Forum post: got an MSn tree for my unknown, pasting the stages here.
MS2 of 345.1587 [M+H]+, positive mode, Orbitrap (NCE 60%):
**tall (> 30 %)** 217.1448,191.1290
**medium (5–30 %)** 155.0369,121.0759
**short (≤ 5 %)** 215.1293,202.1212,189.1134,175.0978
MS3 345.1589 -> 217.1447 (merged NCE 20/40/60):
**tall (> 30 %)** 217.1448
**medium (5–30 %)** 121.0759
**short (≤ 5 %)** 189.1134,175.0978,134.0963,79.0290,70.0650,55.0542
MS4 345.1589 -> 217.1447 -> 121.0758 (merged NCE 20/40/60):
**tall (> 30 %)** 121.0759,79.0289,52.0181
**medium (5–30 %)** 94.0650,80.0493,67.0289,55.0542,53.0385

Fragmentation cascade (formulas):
C17H22ClN6+ -(C5H5ClN2)-> C12H17N4+ -(C5H8N2)-> C7H9N2+
Elemental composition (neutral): C17H21ClN6. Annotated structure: Clc1cnccc1N1CCN(c2cc(N3CCCC3)ncn2)CC1. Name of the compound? 4-[4-(3-CHLOROPYRIDIN-4-YL)PIPERAZIN-1-YL]-6-(PYRROLIDIN-1-YL)PYRIMIDINE.
